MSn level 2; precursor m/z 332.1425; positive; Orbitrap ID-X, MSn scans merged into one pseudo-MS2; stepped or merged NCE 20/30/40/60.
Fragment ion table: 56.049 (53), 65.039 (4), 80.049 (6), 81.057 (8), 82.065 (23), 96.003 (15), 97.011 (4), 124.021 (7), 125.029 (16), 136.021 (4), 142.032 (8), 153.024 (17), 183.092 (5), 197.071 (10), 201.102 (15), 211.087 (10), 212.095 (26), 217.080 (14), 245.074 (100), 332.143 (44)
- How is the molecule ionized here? [M+H]+
- Suggest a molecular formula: C17H21N3O2S
- Which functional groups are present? benzene ring; morpholine; pyrazole
- Can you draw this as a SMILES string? Cc1c(CC(=S)N2CCOCC2)c(=O)n(-c2ccccc2)n1C
